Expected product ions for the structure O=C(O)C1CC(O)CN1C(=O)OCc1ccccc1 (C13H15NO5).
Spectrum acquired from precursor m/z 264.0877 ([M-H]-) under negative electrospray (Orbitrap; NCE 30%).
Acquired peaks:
<pre>
57.034   2 C3H5O-
66.034   99 C4H4N-
71.013   6 C3H3O2-
84.008   16 C3H2NO2-
84.045   100 C4H6NO-
100.003   2 C3H2NO3-
107.050   9 C7H7O-
112.040   75 C5H6NO2-
130.050   17 C5H8NO3-
156.029   92 C6H6NO4-
264.087   4 C13H14NO5-
</pre>
